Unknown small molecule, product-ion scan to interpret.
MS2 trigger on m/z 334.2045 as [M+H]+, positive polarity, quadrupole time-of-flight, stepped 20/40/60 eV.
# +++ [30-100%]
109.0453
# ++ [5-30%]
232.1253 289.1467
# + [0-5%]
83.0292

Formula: C17H24FN5O
Elucidated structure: CN(Cc1ccc(F)cc1)C(=O)NCC(c1cnn(C)c1)N(C)C
Name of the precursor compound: 3-[2-(dimethylamino)-2-(1-methyl-1H-pyrazol-4-yl)ethyl]-1-[(4-fluorophenyl)methyl]-1-methylurea
